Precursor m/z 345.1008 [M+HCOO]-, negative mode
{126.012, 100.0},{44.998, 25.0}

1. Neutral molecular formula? C17H17ClN2O
2. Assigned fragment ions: 126.012 C6H5ClN-
3. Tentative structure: O=C(Nc1ccc(Cl)cc1)NC1CCCc2ccccc21
4. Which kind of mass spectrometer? Orbitrap ID-X
5. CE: NCE 60
